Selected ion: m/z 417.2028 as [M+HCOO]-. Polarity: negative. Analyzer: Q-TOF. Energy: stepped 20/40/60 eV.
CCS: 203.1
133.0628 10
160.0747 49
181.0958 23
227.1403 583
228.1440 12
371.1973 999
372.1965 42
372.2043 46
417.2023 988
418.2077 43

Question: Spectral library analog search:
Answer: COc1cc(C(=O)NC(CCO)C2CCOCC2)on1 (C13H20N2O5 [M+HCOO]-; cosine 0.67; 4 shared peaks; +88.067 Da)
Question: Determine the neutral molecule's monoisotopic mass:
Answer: 372.2049
Question: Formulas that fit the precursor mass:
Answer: C21H28N2O4 (-0.8 ppm), C15H33ClN2O6 (+5.1 ppm), C21H29ClN4 (-9.3 ppm); 57 CHNOPSFCl formulas within 10 ppm
Question: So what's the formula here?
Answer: C21H28N2O4
Question: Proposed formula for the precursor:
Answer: C22H29N2O6-
Question: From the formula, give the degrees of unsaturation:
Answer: 9
Question: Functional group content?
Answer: urea, benzene ring, furan
Question: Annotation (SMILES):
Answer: CCOC1CC(NC(=O)NCc2c(C)oc3ccccc23)C12CCOCC2
